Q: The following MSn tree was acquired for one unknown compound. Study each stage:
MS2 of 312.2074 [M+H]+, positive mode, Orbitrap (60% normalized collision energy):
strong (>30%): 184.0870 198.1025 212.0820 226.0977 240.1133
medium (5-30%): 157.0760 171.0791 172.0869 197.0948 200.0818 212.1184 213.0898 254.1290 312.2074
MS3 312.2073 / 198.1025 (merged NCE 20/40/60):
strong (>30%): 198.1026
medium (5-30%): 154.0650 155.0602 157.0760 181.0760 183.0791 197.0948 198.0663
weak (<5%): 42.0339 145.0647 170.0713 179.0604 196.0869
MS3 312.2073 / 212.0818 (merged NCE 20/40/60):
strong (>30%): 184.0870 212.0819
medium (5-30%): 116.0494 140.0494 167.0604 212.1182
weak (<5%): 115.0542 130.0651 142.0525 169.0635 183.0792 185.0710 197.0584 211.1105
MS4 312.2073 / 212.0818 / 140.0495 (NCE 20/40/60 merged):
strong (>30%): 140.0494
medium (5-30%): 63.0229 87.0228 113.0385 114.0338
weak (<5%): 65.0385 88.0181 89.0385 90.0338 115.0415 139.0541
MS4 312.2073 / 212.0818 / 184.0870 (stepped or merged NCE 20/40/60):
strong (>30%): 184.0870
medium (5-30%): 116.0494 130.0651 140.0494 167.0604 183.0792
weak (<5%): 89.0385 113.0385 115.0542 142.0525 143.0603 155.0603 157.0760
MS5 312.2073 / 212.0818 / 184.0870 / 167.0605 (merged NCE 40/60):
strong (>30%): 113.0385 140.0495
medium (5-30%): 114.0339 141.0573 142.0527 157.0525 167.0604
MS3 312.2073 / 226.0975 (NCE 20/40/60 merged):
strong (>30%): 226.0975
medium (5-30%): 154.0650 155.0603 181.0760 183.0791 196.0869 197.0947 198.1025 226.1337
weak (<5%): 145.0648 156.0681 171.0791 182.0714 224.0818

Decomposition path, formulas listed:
C19H26N3O+, minus C7H14O gives C12H12N3+
C19H26N3O+, minus C7H16 gives C12H10N3O+, minus CO gives C11H10N3+, minus H3N gives C11H7N2+
C19H26N3O+, minus C6H14 gives C13H12N3O+
From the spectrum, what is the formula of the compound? C19H25N3O. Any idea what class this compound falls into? Organoheterocyclic compounds > Pyridines and derivatives > 3-pyridinecarbonitriles. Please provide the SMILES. CCCCCc1nc(N)c(C#N)c(-c2ccco2)c1CCCC.
